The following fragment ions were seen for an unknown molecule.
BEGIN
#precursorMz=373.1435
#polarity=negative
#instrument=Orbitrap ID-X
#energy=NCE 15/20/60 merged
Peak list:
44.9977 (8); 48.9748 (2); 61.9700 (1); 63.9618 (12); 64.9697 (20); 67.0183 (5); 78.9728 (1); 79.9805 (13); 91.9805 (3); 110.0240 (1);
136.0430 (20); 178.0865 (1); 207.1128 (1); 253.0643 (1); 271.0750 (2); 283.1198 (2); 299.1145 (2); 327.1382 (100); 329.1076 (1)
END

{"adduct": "[M+HCOO]-", "fragments": "327.1382 C15H23N2O4S-; 79.9805 H2NO2S-; 67.0183 C4H3O-; 64.9697 HO2S-; 63.9618 O2S-", "neutral_losses": "CH2O2 (formic acid from the adduct) to 327.1382", "formula": "C15H24N2O4S", "smiles": "CCCCS(=O)(=O)NCC1CCN(C(=O)c2ccoc2)CC1"}
